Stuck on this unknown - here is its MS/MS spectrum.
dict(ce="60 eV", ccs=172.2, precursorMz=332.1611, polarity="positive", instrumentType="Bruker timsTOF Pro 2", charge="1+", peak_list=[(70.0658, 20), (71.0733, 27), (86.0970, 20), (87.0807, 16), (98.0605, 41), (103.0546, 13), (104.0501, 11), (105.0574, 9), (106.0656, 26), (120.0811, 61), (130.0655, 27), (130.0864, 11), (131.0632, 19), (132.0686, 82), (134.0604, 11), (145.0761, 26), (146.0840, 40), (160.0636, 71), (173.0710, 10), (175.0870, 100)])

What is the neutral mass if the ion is [M+H]+? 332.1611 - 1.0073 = 331.1538 Da.
There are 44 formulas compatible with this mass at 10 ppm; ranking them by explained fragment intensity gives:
C11H22N7O3P +5.0 ppm, 100%
C17H21N3O4 +1.9 ppm, 97%
C15H18FN7O -5.6 ppm, 97%
Tied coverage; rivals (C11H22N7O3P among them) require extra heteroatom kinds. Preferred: C17H21N3O4, +1.9 ppm, RDBE 9.
Identify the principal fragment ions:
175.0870 C10H11N2O+, loss of C7H11NO3
160.0636 C9H8N2O+, loss of C8H14NO3
146.0840 C9H10N2+, loss of C8H12NO4
145.0761 C9H9N2+, loss of C8H13NO4
132.0686 C8H8N2+, loss of C9H14NO4
130.0655 C9H8N+, loss of C8H14N2O4
106.0656 C7H8N+, loss of C10H14N2O4
98.0605 C5H8NO+, loss of C12H14N2O3
71.0733 C4H9N+, loss of C13H13N2O4
Likely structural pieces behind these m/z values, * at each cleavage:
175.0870 *Nc1cccc(-c2ncco2)c1C
160.0636 *Nc1cccc(-c2ncco2)c1*
106.0656 *Nc1cccc(*)c1C
71.0733 *NC(*)C(C)C
Record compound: methyl N-[(1S)-2-methyl-1-{[2-methyl-3-(1,3-oxazol-2-yl)phenyl]carbamoyl}propyl]carbamate [C17H21N3O4] COC(=O)NC(C(=O)Nc1cccc(-c2ncco2)c1C)C(C)C
